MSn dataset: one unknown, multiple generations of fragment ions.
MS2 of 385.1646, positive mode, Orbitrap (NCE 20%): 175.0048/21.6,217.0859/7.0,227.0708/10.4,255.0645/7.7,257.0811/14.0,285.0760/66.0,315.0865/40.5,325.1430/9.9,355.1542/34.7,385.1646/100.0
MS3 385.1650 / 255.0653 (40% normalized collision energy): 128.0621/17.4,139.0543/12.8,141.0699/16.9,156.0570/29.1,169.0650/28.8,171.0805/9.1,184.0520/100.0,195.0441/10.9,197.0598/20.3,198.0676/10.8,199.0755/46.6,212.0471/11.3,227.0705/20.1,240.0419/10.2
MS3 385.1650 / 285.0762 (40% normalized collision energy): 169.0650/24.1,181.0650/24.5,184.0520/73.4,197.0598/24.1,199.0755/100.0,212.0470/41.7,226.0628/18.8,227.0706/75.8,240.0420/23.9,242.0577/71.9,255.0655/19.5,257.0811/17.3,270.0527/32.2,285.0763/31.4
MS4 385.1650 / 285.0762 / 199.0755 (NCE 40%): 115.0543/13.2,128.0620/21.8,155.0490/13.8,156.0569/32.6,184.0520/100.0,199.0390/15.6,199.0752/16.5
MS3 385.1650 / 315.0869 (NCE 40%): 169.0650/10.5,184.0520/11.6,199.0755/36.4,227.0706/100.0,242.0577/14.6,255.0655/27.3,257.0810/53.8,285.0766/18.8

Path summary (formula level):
C22H25O6+, minus C7H14O2 gives C15H11O4+
C22H25O6+, minus C6H12O gives C16H13O5+, minus C3H2O3 gives C13H11O2+
C22H25O6+, minus C5H10 gives C17H15O6+
{"adduct": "[M+H]+", "formula": "C22H24O6", "class": "Phenylpropanoids and polyketides > Tannins > Hydrolyzable tannins", "smiles": "COc1c2c(cc3c1-c1c(cc4c(c1OC)OCO4)CC(C)C(C)C3)OCO2", "name": "Schizandrin C", "main_genus": "Schisandra"}
